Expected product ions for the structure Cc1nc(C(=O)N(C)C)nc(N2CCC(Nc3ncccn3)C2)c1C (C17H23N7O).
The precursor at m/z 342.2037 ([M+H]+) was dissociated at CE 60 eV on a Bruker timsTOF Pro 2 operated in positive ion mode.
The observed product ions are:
79.030:4 81.045:5 93.045:5 96.056:4 105.046:4 117.058:4 120.057:100 122.072:4 131.061:6 133.065:9 134.072:5 146.072:6 148.088:33 157.077:4 174.104:6 185.083:5
Ion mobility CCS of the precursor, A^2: 180.0
